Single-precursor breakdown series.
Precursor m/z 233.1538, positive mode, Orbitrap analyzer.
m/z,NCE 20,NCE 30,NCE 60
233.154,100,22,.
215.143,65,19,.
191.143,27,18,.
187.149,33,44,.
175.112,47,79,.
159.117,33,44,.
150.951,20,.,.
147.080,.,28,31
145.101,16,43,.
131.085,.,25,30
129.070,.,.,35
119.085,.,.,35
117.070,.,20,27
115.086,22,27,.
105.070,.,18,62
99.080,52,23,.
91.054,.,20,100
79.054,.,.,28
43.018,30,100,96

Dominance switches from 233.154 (C15H21O2+) to 91.054 (C7H7+) across the collision energy range.
{"adduct": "[M+H-H2O]+", "fragments": "215.143 C15H19O+, 191.143 C13H19O+, 187.149 C14H19+, 175.112 C12H15O+, 159.117 C12H15+, 147.080 C10H11O+, 145.101 C11H13+, 131.085 C10H11+", "formula": "C15H22O3", "np_class": "Terpenoids > Sesquiterpenoids", "smiles": "CC1=CC(=O)C(=C(C)C)CC2C(C)(O)CCC12O", "name": "Aerugidiol", "reported_from": "Curcuma zedoaria, Curcuma heyneana, Curcuma aeruginosa"}
